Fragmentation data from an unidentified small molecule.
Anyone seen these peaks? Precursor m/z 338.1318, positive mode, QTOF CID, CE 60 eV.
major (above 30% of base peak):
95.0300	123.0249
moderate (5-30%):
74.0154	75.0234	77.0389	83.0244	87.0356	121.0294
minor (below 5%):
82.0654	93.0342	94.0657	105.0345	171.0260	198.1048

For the [M+H]+ case the neutral comes to 338.1318 - 1.0073 = 337.1245 Da.
Elemental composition C16H17F2N3O3 (+2.2 ppm, RDBE 9), picked from 59 formulas within 10 ppm.
Main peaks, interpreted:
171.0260 C8H5F2O2+, loss of C8H13N3O
83.0244 C3H3N2O+, loss of C13H15F2NO2
77.0389 C6H5+, loss of C10H13F2N3O3; phenyl
75.0234 C6H3+, loss of C10H15F2N3O3
The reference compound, Cc1noc(C2CCN(C(=O)c3ccccc3OC(F)F)CC2)n1, has the formula C16H17F2N3O3.
